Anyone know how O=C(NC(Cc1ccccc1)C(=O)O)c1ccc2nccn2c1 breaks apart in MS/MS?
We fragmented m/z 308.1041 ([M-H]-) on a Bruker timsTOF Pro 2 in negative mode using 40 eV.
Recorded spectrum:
116.0501=8 C8H6N-
117.0457=100 C7H5N2-
118.0663=70 C8H8N-
119.0609=2 C7H7N2-
133.0409=4
147.0559=13 C8H7N2O-
173.0592=5
Collision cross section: 174.5
